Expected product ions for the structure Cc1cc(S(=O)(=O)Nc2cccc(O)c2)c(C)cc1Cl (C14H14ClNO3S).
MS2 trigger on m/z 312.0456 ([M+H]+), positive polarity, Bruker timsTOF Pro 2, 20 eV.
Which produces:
peak_list <- data.frame(mz = c(109.053, 124.040, 139.031, 202.994),
  relInt = c(100, 8, 5, 4),
  ion = c("C6H7NO+", NA, "C8H8Cl+", "C8H8ClO2S+"))
Collision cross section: 168.1
